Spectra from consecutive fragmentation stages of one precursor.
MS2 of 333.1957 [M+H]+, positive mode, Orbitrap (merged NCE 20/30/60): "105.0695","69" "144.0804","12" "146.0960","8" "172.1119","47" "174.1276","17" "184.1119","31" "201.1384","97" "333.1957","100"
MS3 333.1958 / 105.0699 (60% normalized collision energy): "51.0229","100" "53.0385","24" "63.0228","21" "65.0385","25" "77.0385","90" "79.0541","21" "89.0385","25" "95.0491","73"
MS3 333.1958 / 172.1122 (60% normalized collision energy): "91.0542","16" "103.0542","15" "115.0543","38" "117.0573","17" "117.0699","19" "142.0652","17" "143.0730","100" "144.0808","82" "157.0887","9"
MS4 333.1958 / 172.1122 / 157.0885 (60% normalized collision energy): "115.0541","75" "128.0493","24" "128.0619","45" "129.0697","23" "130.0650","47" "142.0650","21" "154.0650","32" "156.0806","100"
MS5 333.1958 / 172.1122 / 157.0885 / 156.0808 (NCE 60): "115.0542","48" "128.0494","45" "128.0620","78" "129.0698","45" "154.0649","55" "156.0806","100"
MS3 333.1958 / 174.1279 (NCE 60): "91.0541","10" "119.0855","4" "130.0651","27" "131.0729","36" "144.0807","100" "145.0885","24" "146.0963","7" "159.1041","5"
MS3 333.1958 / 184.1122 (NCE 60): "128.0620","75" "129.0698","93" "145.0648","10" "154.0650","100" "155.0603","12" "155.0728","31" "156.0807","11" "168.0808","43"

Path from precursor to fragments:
C22H25N2O+, minus C14H16N2O gives C8H9+
C22H25N2O+, minus C10H11NO gives C12H14N+, minus CH3 gives C11H11N+, minus H gives C11H10N+
C22H25N2O+, minus C10H9NO gives C12H16N+
C22H25N2O+, minus C9H11NO gives C13H14N+
What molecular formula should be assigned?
C22H24N2O
Library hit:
1-(1-ETHYL-1,3,4,6-TETRAHYDRO-5H-AZEPINO[5,4,3-CD]INDOL-5-YL)-2-(2-METHYLPHENYL)-1-ETHANONE
Structure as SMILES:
CCn1cc2c3c(cccc31)CN(C(=O)Cc1ccccc1C)CC2
